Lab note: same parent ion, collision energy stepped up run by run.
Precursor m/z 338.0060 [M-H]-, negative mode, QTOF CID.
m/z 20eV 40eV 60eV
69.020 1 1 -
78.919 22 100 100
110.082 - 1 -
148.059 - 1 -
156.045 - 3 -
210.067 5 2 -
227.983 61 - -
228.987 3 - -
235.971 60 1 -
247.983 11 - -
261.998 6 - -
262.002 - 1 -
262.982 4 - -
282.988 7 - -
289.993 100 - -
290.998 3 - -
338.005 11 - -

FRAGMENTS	235.971 C10H7BrNO-, 227.983 C9H8BrFN-, 78.919 Br-
FORMULA	C12H11BrFN5O
SMILES	O=C(Cn1cnnn1)N1CCc2cc(Br)cc(F)c2C1
